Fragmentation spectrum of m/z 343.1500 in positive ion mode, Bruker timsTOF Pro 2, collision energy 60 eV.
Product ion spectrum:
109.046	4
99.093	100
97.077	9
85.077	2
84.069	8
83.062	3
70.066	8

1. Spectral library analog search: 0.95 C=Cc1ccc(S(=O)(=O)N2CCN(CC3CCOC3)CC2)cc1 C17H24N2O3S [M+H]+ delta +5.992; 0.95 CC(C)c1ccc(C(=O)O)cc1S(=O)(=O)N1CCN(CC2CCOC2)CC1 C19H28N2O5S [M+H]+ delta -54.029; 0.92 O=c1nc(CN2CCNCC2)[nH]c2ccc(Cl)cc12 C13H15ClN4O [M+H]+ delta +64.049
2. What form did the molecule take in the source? [M+H]+
3. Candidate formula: C16H23FN2O3S
4. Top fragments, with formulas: 109.046 C7H6F+, 99.093 C5H11N2+, 97.077 C5H9N2+, 84.069 C4H8N2+, 83.062 C4H7N2+, 70.066 C4H8N+
5. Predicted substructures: tertiary amine, sulfonamide, benzene ring, piperazine, aryl fluoride
6. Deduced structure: Cc1cc(F)cc(S(=O)(=O)N2CCN(CC3CCOC3)CC2)c1
